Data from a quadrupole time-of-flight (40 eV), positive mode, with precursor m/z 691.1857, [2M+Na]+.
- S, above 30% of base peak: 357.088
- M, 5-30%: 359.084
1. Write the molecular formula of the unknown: C16H18N2O4S
